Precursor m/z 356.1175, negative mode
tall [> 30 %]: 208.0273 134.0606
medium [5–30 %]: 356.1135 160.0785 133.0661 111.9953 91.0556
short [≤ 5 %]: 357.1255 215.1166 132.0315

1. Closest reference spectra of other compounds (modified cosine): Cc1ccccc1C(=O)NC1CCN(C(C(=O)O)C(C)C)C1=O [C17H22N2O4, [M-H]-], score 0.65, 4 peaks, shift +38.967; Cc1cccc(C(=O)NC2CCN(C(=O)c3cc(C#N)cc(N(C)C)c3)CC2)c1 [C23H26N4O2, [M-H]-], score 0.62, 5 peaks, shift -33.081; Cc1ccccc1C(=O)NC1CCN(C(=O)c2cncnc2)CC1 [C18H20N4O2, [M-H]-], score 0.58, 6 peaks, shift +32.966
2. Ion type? [M-H]-
3. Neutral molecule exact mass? 357.1244
4. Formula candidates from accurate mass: C19H20ClN3O2 (+1.0 ppm), C13H20F4N3O2P (+5.2 ppm), C16H20FNO7 (+6.7 ppm); 72 CHNOPSFCl formulas within 10 ppm
5. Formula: C19H20ClN3O2
6. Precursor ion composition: C19H19ClN3O2-
7. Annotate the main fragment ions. 208.0273 C9H7ClN3O-, 160.0785 C10H10NO-, 134.0606 C8H8NO-, 133.0661 C9H9O-, 111.9953 C5H3ClN-, 91.0556 C7H7-
8. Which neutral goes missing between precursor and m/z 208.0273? C10H12O
9. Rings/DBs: 11
10. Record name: N-[1-(3-chloropyridine-4-carbonyl)piperidin-4-yl]-2-methylbenzamide
11. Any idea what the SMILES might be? Cc1ccccc1C(=O)NC1CCN(C(=O)c2ccncc2Cl)CC1
12. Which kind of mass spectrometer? Bruker timsTOF Pro 2
13. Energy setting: 40 eV
14. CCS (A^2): 189.4
